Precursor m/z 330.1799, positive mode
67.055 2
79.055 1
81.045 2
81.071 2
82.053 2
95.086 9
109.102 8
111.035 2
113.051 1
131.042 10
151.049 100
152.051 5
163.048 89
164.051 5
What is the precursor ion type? [M+H]+
Which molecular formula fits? C16H22F3N3O
Identify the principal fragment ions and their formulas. 163.048 C6H6F3N2+; 151.049 C5H6F3N2+; 95.086 C7H11+
Which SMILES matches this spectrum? N(C)(Cc1nccn1CC(F)(F)F)C(=O)CC1CC2CCC1C2
Name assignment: 2-{bicyclo[2.2.1]heptan-2-yl}-N-methyl-N-{[1-(2,2,2-trifluoroethyl)-1H-imidazol-2-yl]methyl}acetamide
Instrument: Bruker timsTOF Pro 2
Collision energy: 60 eV
